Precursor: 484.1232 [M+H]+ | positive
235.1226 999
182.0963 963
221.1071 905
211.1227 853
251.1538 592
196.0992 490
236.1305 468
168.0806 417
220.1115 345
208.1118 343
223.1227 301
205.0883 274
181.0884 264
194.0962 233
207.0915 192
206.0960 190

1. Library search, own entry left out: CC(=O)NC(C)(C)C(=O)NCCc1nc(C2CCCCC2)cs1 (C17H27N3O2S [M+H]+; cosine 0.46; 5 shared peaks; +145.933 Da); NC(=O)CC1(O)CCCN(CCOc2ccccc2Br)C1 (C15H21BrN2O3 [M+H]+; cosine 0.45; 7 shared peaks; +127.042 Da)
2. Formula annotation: C24H26BrN3O3
3. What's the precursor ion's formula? C24H27BrN3O3+
4. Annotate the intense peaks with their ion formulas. 251.1538 C17H19N2+, 236.1305 C16H16N2+, 235.1226 C16H15N2+, 221.1071 C15H13N2+, 211.1227 C14H15N2+, 196.0992 C13H12N2+, 182.0963 C13H12N+, 168.0806 C12H10N+
5. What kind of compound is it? Indoloquinolines
6. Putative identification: nicergoline
7. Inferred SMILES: COC12CC(COC(=O)c3cncc(Br)c3)CN(C)C1Cc1cn(C)c3cccc2c13
8. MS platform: Orbitrap ID-X
9. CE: NCE 60%
